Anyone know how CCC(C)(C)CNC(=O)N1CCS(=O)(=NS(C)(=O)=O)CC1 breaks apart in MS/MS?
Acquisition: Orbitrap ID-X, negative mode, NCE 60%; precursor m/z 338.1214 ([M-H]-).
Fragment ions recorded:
61.9705 100 NOS-
63.9623 13 O2S-
78.9733 4
78.9859 7 CH3O2S-
93.9969 29
140.9563 27 CH3NO3S2-
